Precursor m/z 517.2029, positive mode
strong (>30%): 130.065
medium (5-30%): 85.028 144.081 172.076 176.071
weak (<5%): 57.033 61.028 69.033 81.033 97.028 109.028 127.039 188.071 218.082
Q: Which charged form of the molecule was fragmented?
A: [M+NH4]+
Q: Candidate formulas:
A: C22H29NO12 (+0.2 ppm), C20H31F2NO9S (+0.6 ppm), C17H32ClFN7O3PS (-1.4 ppm); 179 CHNOPSFCl formulas within 5 ppm
Q: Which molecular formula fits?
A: C22H29NO12
Q: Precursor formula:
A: C22H33N2O12+
Q: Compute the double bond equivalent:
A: 9
Q: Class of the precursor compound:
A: 1-pyranosylindoles
Q: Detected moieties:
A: carboxylic acid; alcohol; glycoside; benzene ring; indole
Q: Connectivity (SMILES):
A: O=C(O)Cc1cn(C2OC(CO)C(O)C(O)C2OC2OC(CO)C(O)C(O)C2O)c2ccccc12
Q: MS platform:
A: Orbitrap ID-X
Q: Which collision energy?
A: NCE 60
